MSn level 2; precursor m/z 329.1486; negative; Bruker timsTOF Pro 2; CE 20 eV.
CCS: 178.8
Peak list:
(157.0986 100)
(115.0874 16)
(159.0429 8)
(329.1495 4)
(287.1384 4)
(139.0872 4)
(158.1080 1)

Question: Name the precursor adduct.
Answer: [M-H]-
Question: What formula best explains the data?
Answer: C16H21F3N2O2
Question: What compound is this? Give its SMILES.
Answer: CC(=O)NC(C(=O)NCCc1ccc(C(F)(F)F)cc1)C(C)C
